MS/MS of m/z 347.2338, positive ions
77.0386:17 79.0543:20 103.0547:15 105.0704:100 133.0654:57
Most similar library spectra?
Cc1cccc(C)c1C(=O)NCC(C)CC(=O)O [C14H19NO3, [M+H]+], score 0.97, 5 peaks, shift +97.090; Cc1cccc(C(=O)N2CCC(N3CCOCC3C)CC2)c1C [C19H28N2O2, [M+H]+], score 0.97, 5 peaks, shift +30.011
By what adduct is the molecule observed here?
[M+H]+
Formulas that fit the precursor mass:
C20H30N2O3 (+2.5 ppm), C18H32F2N2S (+3.2 ppm), C20H30F4 (-5.3 ppm), C20H33ClF2 (+7.6 ppm), C17H31F5O (-8.6 ppm); 20 CHNOPSFCl formulas within 10 ppm
Determine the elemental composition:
C20H30N2O3
Parent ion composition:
C20H31N2O3+
Which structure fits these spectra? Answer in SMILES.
Cc1cc(C)cc(C(=O)N2CCCC(C(=O)NC(C)(C)C(C)O)C2)c1
MS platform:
Bruker timsTOF Pro 2
Energy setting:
60 eV
CCS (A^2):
190.5
